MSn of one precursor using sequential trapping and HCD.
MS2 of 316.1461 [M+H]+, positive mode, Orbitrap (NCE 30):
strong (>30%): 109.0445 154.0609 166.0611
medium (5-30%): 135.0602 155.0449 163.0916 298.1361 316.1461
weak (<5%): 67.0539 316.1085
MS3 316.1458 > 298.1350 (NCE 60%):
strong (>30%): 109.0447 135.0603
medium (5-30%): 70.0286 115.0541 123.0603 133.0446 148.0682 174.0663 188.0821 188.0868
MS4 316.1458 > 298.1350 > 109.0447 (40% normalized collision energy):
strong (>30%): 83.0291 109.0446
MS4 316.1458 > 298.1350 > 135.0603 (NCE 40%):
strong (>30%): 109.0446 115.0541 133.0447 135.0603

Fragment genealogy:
C17H19FN3O2+ -(H2O)-> C17H17FN3O+ -(C10H11N3O)-> C7H6F+
C17H19FN3O2+ -(H2O)-> C17H17FN3O+ -(C8H9N3O)-> C9H8F+
- What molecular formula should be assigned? C17H18FN3O2
- Write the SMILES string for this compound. COc1cc(C(=O)N2CCCC2Cc2ccc(F)cc2)ncn1
